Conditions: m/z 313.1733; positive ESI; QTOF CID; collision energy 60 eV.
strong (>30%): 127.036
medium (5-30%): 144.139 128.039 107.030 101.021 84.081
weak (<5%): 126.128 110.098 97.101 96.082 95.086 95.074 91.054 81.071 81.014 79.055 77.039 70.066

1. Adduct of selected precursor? [M+H]+
2. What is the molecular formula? C16H22F2N2O2
3. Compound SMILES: CC(CO)C1CCN(C(=O)NCc2cc(F)ccc2F)CC1
